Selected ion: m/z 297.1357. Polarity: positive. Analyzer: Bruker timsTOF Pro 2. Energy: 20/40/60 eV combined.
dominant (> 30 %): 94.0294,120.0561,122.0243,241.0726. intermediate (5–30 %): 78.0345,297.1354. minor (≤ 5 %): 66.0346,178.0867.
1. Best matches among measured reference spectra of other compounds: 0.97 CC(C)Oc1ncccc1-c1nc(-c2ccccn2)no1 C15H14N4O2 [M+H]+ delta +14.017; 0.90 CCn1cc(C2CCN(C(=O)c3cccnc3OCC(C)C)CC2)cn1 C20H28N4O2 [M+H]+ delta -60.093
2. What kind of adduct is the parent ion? [M+H]+
3. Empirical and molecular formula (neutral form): C16H16N4O2
4. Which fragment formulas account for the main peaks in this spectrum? 241.0726 C12H9N4O2+; 120.0561 C6H6N3+; 94.0294 C5H4NO+; 78.0345 C5H4N+
5. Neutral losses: C4H8 (butene) to 241.0726
6. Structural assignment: c1cccnc1-c1noc(-c2cccnc2OCC(C)C)n1
